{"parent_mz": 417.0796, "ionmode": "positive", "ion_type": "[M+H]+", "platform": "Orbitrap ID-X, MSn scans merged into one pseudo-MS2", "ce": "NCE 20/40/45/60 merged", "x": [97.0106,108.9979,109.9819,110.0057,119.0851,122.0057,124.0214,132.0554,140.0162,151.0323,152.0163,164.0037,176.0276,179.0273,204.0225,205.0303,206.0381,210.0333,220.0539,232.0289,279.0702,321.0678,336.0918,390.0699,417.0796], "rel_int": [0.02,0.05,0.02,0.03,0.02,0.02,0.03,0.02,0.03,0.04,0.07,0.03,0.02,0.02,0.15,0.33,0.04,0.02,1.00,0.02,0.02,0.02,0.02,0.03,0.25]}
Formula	C17H16N6O3S2
Fragments	390.0699 C16H16N5O3S2+; 206.0381 C9H8N3OS+; 204.0225 C9H6N3OS+; 152.0163 C7H6NOS+; 151.0323 C7H7N2S+; 108.9979 C5H3NS+
Class	Organic nitrogen compounds > Organonitrogen compounds > Amines
Smiles	c12cnc(Nc3ccc(S(N)(=O)=O)cc3)nc1N(C)c1ccsc1C(=O)N2C
Name	XMU-MP-1
